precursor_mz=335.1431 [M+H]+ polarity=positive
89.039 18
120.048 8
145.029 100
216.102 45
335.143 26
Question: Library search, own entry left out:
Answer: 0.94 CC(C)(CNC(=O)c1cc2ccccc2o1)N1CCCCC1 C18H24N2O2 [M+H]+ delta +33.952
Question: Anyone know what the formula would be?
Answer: C17H22N2O3S
Question: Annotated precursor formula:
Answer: C17H23N2O3S+
Question: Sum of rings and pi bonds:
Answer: 8
Question: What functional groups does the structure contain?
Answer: amide; tertiary amine; benzene ring; furan
Question: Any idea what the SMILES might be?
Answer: CC(C)(CNC(=O)c1cc2ccccc2o1)N1CCS(=O)CC1
Question: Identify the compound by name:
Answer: N-[2-methyl-2-(1-oxo-1lambda4-thiomorpholin-4-yl)propyl]-1-benzofuran-2-carboxamide
Question: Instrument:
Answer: Bruker timsTOF Pro 2
Question: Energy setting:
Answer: 20/40/60 eV combined
Question: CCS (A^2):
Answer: 181.9
